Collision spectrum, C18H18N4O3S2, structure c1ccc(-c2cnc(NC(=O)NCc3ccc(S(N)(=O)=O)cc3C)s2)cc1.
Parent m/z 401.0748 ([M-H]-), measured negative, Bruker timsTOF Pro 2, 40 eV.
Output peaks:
tall (over 30%): 199.0560	175.0341
medium (5 to 30%): 135.0876	226.0352	225.0386	183.0297	182.0324	160.0223
Ion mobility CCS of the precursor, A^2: 220.1
